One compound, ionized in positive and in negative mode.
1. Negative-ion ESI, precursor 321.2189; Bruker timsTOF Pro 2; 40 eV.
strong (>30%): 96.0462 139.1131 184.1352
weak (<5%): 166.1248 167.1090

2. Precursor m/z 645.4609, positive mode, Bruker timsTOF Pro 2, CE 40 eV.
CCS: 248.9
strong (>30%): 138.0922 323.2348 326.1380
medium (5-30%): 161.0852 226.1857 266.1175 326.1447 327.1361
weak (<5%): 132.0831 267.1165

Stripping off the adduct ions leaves 322.2262 from 321.2189 as [M-H]-; 322.2268 from 645.4609 as [2M+H]+.
FORMULA: C18H30N2O3
FRAGMENTS: from the [2M+H]+ precursor, 323.2348 C18H31N2O3+; 138.0922 C8H12NO+
NAME: 2-cyclooctyl-N-[2-(3,5-dimethyl-1,2-oxazol-4-yl)propan-2-yl]-2-hydroxyacetamide
SMILES: Cc1noc(C)c1C(C)(C)NC(=O)C(O)C1CCCCCCC1
